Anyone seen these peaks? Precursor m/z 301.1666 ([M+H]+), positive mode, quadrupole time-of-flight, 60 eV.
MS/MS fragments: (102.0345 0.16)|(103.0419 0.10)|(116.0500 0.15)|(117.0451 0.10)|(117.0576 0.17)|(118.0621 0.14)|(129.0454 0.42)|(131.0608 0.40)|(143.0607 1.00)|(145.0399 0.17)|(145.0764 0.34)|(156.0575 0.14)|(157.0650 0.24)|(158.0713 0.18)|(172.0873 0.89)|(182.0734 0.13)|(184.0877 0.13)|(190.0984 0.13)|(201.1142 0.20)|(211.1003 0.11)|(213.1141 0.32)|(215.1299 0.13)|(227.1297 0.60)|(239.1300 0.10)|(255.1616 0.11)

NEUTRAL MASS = 300.1586
PRECURSOR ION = C16H21N4O2+
FORMULA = C16H20N4O2
SMILES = CN(C)c1nc(N2CCCC(C(=O)O)C2)nc2ccccc12
